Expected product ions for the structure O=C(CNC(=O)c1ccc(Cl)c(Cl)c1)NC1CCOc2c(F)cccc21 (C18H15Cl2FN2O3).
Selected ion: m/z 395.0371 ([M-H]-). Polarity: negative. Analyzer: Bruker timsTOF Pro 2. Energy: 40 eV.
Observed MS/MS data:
138.0362   1.000 | 244.9894   0.362 | 111.0253   0.299 | 99.0198   0.198 | 227.9635   0.181 | 166.0677   0.150 | 183.9726   0.098 | 136.0210   0.097 | 201.9833   0.094 | 193.0410   0.050 | 249.0691   0.038
